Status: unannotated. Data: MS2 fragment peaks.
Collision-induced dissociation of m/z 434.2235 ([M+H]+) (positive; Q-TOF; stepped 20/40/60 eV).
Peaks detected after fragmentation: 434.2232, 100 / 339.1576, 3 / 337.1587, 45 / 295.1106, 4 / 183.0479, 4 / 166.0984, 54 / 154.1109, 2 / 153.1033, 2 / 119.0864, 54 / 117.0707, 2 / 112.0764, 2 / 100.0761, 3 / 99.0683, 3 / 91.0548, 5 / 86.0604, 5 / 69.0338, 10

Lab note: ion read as [M+H]+, so M = 434.2235 - 1.0073 = 433.2162 Da.
Within 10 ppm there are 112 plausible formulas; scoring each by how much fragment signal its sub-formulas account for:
C18H32FN5O4S +0.7 ppm, 100%
C19H25F2N9O +2.8 ppm, 98%
C21H31N5O3S +3.4 ppm, 100%
C18H32FN5O4S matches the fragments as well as C21H31N5O3S; still, the formula is C21H31N5O3S (+3.4 ppm, RDBE 9).
Major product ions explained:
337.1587 C17H25N2O3S+, loss of C4H7N3
166.0984 C8H12N3O+, loss of C13H20N2O2S
119.0864 C9H11+, loss of C12H21N5O3S
86.0604 C4H8NO+, loss of C17H24N4O2S
69.0338 C4H5O+, loss of C17H27N5O2S
Annotation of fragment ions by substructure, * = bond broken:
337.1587 *C(C)CC(=O)N1CCN(S(=O)(=O)c2c(C)cc(C)cc2C)CC1
166.0984 *C(=O)CC(C)n1nc(C)nc1C
119.0864 *c1c(C)cc(C)cc1C
69.0338 *C(=O)CC(*)C
The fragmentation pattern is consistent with Cc1cc(C)c(S(=O)(=O)N2CCN(C(=O)CC(C)n3nc(C)nc3C)CC2)c(C)c1, formula C21H31N5O3S.
